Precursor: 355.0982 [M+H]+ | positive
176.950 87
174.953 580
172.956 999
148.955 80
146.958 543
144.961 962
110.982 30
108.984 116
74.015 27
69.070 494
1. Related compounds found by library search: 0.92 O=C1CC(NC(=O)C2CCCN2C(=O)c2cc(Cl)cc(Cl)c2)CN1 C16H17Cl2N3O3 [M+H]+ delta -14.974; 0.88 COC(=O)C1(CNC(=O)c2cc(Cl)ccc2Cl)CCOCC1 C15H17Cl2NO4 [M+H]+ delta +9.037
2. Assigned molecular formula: C17H20Cl2N2O2
3. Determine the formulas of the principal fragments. 172.956 C7H3Cl2O+, 144.961 C6H3Cl2+, 108.984 C6H2Cl+, 69.070 C5H9+
4. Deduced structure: O=C(c1cc(Cl)cc(Cl)c1)N1CCN(C(=O)C2CCCC2)CC1
5. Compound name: 1-cyclopentanecarbonyl-4-(3,5-dichlorobenzoyl)piperazine
6. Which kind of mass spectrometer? Bruker timsTOF Pro 2
7. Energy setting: 60 eV
8. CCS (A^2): 190.0
